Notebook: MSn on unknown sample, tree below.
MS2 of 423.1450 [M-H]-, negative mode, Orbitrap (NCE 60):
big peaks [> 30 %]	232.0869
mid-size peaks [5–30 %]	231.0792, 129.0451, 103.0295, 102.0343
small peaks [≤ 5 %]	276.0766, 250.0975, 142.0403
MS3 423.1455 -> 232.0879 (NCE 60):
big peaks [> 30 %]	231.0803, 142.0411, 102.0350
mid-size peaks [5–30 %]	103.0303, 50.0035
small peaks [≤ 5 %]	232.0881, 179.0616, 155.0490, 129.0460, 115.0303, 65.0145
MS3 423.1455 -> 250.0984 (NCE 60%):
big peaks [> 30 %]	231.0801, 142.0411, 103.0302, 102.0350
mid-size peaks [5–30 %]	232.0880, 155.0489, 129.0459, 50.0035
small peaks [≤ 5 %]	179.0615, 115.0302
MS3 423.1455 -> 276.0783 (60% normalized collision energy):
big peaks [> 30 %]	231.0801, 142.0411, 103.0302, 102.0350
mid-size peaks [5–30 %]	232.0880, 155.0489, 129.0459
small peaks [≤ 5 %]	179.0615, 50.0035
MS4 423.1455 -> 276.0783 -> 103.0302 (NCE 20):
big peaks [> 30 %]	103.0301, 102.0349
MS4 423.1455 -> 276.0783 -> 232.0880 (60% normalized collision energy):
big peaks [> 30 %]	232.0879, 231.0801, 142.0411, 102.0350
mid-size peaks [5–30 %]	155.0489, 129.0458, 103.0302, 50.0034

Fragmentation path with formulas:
C25H19N4O3- -(C10H9NO3)-> C15H10N3-
FORMULA	C25H20N4O3
SMILES	c1cnccc1-c1nc(-c2ccccc2)ncc1C(=O)Nc1cccc(C(=O)OCC)c1
NAME	ETHYL 3-[2-PHENYL-4-(PYRIDIN-4-YL)PYRIMIDINE-5-AMIDO]BENZOATE
